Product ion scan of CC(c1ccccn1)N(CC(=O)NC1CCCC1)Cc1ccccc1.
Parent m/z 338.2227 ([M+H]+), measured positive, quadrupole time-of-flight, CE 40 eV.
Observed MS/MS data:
> 30 %:
91.055,106.066
5–30 %:
120.081,225.139
≤ 5 %:
78.034,121.078,133.076,196.112
CCS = 184.9
